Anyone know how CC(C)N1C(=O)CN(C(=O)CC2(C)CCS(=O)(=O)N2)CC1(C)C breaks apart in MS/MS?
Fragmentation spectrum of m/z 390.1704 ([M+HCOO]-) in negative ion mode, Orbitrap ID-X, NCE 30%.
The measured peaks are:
m/z & Intensität & Zuordnung \\
68.050 & 9.2 & C4H6N- \\
132.012 & 100.0 & C4H6NO2S- \\
169.134 & 3.7 & C9H17N2O- \\
177.103 & 3.2 & C10H13N2O- \\
184.040 & 13.8 &  \\
202.050 & 4.5 &  \\
211.144 & 67.7 & C11H19N2O2- \\
